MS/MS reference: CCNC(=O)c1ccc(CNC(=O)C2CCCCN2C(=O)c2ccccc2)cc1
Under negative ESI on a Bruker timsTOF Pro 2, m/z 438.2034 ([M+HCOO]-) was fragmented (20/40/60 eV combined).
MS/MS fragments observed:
120.0450 (2)
148.0758 (7)
153.0656 (18)
153.0737 (6)
188.1058 (3)
188.1092 (2)
213.1020 (4)
231.1131 (53)
392.1982 (100)
CCS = 286.1
